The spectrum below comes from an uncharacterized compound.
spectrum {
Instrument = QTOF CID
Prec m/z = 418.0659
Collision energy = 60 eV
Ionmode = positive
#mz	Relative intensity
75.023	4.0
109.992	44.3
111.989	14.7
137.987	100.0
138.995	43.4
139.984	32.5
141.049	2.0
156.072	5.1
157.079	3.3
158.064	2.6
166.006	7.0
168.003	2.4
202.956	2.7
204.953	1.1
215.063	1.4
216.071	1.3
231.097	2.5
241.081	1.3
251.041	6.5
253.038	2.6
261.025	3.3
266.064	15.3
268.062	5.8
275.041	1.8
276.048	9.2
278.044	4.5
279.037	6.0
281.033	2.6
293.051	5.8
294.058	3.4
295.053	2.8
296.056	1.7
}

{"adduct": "[M+H]+", "neutral_mass": "417.0584", "formula": "C16H20ClN3O4S2", "name": "N-(4-tert-butyl-1,3-thiazol-2-yl)-4-chloro-3-[methoxy(methyl)sulfamoyl]benzamide", "smiles": "CON(C)S(=O)(=O)c1cc(C(=O)Nc2nc(C(C)(C)C)cs2)ccc1Cl"}
